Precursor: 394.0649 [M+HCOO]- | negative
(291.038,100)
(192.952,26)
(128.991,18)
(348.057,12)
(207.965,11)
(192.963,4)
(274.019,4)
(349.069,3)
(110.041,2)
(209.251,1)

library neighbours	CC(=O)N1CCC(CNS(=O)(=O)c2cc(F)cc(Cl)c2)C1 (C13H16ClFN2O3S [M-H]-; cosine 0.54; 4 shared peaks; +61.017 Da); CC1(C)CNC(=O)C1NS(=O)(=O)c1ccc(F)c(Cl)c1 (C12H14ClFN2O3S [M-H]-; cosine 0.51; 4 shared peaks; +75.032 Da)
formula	C13H17ClFN3O3S
fragments	348.057 C13H16ClFN3O3S-; 291.038 C11H13ClFN2O2S-; 128.991 C6H3ClF-
rdbe	6
smiles	CNC(=O)NC1CCCN(S(=O)(=O)c2ccc(F)c(Cl)c2)C1
name	1-[1-(3-chloro-4-fluorobenzenesulfonyl)piperidin-3-yl]-3-methylurea
instrument	Bruker timsTOF Pro 2
collision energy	40 eV
ccs	177.9
